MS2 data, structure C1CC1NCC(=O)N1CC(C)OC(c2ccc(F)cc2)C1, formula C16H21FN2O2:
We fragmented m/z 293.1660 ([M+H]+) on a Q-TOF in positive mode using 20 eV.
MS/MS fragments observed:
m/z|интенсивность|отнесение
70.066|206|C4H8N+
72.082|52|C4H10N+
86.061|29|C4H8NO+
116.071|47|C5H10NO2+
123.061|27|C8H8F+
155.118|192|C8H15N2O+
161.077|28|C11H10F+
178.103|548|C11H13FN+
194.098|134|C11H13FNO+
196.114|595|C11H15FNO+
208.114|202|C12H15FNO+
224.108|25|C12H15FNO2+
275.156|188|C16H20FN2O+
293.167|999|C16H22FN2O2+
Ion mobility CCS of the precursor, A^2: 176.4
